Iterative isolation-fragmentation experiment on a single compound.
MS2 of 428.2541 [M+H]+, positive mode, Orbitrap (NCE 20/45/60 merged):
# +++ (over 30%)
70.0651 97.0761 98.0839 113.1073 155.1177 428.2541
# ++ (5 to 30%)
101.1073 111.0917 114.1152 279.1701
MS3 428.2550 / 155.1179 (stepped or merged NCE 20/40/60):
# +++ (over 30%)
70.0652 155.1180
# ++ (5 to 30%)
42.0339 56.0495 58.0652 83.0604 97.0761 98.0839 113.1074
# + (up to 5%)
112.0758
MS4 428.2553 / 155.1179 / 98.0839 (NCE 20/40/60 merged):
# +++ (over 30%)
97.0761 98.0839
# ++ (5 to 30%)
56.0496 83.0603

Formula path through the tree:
C24H34N3O4+, minus C16H19NO3 gives C8H15N2O+, minus C3H5O gives C5H10N2+
formula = C24H33N3O4
class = Phenol ethers / Anisoles
smiles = c1(OC)ccccc1OCC(O)CN1CCN(CC(=O)Nc2c(C)cccc2C)CC1
name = ranolazine
